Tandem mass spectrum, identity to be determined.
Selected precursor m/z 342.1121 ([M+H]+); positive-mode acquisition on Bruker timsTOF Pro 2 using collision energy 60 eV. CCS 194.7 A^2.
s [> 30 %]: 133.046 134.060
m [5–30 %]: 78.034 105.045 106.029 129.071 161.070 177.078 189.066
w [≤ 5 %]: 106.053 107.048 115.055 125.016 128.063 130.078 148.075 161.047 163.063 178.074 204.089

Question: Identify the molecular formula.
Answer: C17H16ClN5O
Question: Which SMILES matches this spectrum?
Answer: Cn1nnc2cc(C(=O)NC3CC(c4ccc(Cl)cc4)C3)cnc21
Question: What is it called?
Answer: 3-methyl-N-[(1r,3r)-3-(4-chlorophenyl)cyclobutyl]-3H-[1,2,3]triazolo[4,5-b]pyridine-6-carboxamide
